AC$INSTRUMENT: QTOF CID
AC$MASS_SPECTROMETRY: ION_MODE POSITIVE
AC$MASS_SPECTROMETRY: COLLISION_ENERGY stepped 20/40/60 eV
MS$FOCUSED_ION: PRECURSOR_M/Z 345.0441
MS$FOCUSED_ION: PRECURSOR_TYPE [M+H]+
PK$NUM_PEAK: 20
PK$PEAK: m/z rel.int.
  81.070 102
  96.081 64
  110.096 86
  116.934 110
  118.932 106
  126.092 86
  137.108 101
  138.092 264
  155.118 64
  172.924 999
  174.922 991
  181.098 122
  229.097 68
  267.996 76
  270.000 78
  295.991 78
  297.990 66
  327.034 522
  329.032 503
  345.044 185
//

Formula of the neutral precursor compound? C13H17BrN2O4. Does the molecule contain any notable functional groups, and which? amide; alcohol; piperidine; furan; aryl bromide. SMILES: CNC(=O)CC1(O)CCCN(C(=O)c2occc2Br)C1.
